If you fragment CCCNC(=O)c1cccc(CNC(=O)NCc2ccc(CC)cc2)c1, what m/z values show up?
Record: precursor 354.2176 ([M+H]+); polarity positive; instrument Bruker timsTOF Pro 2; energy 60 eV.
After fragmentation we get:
m/z 77.039;106 C6H5+, 79.055;56 C6H7+, 89.040;32 C7H5+, 91.055;1000 C7H7+, 93.071;51 C7H9+, 103.055;179 C8H7+, 104.063;312 C8H8+, 115.055;67 C9H7+, 117.070;343 C9H9+, 119.049;37 C8H7O+, 119.086;898 C9H11+, 160.040;56 C9H6NO2+
CCS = 189.8
